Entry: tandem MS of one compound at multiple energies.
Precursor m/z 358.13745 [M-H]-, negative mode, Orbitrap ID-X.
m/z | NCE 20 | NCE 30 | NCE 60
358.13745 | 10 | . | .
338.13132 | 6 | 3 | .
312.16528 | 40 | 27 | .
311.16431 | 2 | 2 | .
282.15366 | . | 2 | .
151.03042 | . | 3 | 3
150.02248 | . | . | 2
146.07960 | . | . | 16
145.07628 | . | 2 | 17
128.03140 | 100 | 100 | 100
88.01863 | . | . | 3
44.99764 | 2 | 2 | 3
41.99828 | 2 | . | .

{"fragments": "128.03140 C6H4F2N-", "formula": "C19H19F2N3O2", "smiles": "N1(c2ccc(C)cc2)CC(CNC(=O)Nc2c(F)cccc2F)CC1=O"}
